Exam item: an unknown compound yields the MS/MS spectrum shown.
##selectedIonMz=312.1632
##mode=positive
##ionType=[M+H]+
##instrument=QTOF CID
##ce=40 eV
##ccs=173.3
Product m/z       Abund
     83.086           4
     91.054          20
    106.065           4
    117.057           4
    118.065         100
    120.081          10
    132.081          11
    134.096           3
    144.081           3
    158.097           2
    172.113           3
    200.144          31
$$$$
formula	C16H25NO3S
smiles	COC(CNc1ccccc1CS(C)(=O)=O)C1CCCC1
name	N-(2-cyclopentyl-2-methoxyethyl)-2-(methanesulfonylmethyl)aniline
